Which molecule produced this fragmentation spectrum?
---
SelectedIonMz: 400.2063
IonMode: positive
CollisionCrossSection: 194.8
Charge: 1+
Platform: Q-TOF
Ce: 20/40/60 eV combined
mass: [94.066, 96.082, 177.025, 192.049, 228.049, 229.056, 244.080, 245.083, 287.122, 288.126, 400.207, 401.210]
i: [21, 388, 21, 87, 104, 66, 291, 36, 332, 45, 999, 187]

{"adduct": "[M+H]+", "neutral_mass": "399.1980", "precursor_ion": "C22H30N3O2S+", "fragments": "287.122 C16H19N2OS+, 244.080 C14H14NOS+, 229.056 C13H11NOS+, 228.049 C13H10NOS+, 192.049 C10H10NOS+, 96.082 C6H10N+", "formula": "C22H29N3O2S", "groups": "amide; methoxy; tertiary amine; benzene ring; piperidine; thiazole", "smiles": "C1(NC(=O)CN2CCC(c3nc(-c4ccccc4OC)cs3)CC2)CCCC1", "name": "N-cyclopentyl-2-{4-[4-(2-methoxyphenyl)-1,3-thiazol-2-yl]piperidin-1-yl}acetamide"}
